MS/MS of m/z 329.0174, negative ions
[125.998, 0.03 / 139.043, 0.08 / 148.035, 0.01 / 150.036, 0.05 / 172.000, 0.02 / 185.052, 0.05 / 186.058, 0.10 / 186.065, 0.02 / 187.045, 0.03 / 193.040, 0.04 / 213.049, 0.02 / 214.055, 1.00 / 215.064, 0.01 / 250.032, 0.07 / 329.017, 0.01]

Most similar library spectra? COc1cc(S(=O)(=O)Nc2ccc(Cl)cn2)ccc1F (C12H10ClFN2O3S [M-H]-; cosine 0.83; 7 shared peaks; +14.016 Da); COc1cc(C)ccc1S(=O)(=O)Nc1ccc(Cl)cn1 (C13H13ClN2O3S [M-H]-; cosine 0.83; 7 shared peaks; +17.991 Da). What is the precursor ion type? [M-H]-. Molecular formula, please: C13H12ClFN2O3S. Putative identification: N-(3-chloropyridin-2-yl)-3-fluoro-4-methoxy-2-methylbenzene-1-sulfonamide. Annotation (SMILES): COc1ccc(S(=O)(=O)Nc2ncccc2Cl)c(C)c1F. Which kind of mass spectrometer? Bruker timsTOF Pro 2. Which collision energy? 40 eV. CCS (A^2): 168.2.
